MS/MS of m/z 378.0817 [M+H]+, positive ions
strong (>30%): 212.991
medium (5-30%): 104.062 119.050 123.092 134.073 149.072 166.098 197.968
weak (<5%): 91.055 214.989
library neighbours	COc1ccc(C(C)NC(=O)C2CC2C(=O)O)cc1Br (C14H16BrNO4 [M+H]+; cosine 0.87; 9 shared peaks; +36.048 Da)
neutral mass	377.0739
formula	C17H20BrN3O2
precursor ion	C17H21BrN3O2+
fragments	212.991 C9H10BrO+; 149.072 C8H9N2O+; 134.073 C7H8N3+
smiles	COc1cc(Br)ccc1C(C)NC(=O)c1cnn2c1CCCC2
instrument	Bruker timsTOF Pro 2
collision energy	40 eV
ccs	186.8
